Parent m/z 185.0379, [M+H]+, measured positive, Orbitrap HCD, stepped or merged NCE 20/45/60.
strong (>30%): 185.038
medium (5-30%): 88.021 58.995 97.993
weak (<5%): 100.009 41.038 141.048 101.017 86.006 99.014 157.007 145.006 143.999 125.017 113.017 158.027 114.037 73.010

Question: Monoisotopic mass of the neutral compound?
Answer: 184.0306
Question: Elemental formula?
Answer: C7H8N2O2S
Question: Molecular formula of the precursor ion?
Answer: C7H9N2O2S+
Question: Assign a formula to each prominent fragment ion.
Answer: 100.009 C3H4N2S+; 97.993 C3H2N2S+; 41.038 C3H5+
Question: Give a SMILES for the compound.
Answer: s1c(C(=O)O)cnc1NC1CC1
